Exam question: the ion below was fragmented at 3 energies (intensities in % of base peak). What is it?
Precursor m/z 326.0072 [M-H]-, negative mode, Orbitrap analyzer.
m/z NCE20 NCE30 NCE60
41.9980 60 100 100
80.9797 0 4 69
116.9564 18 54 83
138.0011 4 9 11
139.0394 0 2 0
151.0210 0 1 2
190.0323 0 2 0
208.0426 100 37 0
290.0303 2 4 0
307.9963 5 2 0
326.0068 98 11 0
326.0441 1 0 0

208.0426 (C10H10NO2S-) rules the low-energy spectrum, and 41.9980 (CNO-) rules the high-energy one.
fragments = 208.0426 C10H10NO2S-, 138.0011 C6H4NOS-, 116.9564 C4H2ClS-, 80.9797 C4HS-, 41.9980 CNO-
formula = C14H14ClNO2S2
smiles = O=C(NCC1(O)CCCc2sccc21)c1ccc(Cl)s1
